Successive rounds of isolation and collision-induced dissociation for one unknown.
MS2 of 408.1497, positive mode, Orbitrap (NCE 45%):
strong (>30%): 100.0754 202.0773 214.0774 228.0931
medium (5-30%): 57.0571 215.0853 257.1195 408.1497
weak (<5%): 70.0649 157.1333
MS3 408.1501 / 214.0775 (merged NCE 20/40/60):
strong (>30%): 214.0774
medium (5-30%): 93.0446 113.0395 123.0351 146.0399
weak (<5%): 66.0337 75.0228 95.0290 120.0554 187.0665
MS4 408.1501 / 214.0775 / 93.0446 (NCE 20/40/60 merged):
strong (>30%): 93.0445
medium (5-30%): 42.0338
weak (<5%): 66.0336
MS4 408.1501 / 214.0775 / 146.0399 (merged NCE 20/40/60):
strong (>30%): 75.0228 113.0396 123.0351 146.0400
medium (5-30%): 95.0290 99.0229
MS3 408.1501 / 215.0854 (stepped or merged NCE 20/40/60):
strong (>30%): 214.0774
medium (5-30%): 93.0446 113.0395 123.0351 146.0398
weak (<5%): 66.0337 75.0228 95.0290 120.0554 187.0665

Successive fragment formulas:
C18H23FN5O3S+, minus C6H14N2O3S gives C12H9FN3+
{"adduct": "[M+H]+", "formula": "C18H22FN5O3S", "smiles": "CN(C1CN(c2ccc(-c3ccc(F)cc3)nn2)C1)S(=O)(=O)N1CCOCC1"}
